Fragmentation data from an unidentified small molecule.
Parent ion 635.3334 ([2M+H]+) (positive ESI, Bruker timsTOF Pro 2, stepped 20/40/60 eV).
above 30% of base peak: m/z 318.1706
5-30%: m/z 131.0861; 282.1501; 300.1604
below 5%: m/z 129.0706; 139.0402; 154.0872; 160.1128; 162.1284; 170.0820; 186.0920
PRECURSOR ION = C36H47N2O8+
FORMULA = C18H23NO4
GROUPS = amide, alcohol, benzene ring
SMILES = CN(CC1CCc2ccccc21)C(=O)C1=CC(O)C(O)C(O)C1
